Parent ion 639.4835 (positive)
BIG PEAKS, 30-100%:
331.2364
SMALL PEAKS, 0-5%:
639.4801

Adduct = [2M+Na]+
Formula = C18H32N2O2
Fragments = 331.2364 C18H32N2NaO2+
Instrument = Bruker timsTOF Pro 2
Collision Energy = 20 eV
Ccs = 271.3
